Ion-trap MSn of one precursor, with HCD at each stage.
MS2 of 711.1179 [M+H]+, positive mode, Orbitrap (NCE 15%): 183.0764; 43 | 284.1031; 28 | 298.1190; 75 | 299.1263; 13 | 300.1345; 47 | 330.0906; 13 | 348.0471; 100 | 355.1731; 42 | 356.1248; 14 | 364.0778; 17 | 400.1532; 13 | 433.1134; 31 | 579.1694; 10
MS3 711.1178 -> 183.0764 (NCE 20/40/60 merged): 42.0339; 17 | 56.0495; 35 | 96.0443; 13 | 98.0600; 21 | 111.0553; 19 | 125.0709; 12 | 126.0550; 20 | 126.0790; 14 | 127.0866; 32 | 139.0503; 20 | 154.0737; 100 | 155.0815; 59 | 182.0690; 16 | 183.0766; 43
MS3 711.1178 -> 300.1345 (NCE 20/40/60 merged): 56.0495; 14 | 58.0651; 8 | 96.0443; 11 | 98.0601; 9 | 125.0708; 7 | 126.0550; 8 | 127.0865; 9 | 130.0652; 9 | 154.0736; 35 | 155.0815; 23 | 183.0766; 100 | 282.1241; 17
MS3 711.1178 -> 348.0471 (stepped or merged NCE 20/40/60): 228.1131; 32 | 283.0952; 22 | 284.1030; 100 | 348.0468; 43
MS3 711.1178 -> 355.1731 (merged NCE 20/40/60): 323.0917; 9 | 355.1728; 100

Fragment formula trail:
C31H31N6O6S4+ -(C23H20N4O3S4)-> C8H11N2O3+
C31H31N6O6S4+ -(C16H17N3O3S2)-> C15H14N3O3S2+
1. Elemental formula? C31H30N6O6S4
2. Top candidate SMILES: O=C1N2C3Nc4ccccc4C3(n3cc(CC45SSC(CO)(C(=O)N4C)N(C)C5=O)c4ccccc43)CC23SSC1(CO)N(C)C3=O
3. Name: Chetomin
